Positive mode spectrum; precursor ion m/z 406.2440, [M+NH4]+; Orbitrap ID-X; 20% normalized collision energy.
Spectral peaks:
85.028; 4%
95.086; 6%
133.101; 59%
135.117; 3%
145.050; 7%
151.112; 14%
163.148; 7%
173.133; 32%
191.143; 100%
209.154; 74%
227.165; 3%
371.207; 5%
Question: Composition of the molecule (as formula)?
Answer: C19H32O8
Question: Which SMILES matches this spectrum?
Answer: O1C(CO)C(O)C(O)C(O)C1OC1C(C)=C(CCC(C)=O)C(C)(C)CC1O
